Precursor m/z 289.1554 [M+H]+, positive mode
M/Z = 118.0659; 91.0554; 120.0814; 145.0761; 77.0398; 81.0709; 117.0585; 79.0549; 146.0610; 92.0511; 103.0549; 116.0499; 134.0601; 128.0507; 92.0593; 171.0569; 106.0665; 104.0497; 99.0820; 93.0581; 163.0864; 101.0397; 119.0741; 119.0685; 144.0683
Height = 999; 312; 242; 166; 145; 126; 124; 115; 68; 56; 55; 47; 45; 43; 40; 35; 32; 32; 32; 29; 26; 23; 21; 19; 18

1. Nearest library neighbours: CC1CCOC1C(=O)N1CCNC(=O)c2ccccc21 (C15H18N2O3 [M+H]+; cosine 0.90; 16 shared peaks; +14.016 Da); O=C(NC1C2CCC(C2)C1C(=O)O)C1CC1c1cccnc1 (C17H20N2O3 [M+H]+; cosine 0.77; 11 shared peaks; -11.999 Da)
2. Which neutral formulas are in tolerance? C16H20N2O3 (+2.5 ppm), C10H21N6O2P (+6.1 ppm), C16H20F4 (-6.9 ppm), C11H20F4N2O2 (+7.1 ppm); 20 CHNOPSFCl formulas within 10 ppm
3. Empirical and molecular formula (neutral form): C16H20N2O3
4. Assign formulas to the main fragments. 120.0814 C8H10N+; 118.0659 C8H8N+; 91.0554 C7H7+
5. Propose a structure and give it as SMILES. CC1CCOC(C(=O)N2CCNC(=O)c3ccccc32)C1
6. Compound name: 1-[(2S,4S)-4-methyloxane-2-carbonyl]-2,3,4,5-tetrahydro-1H-1,4-benzodiazepin-5-one
7. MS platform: Bruker timsTOF Pro 2
8. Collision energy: 60 eV
9. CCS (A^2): 163.1
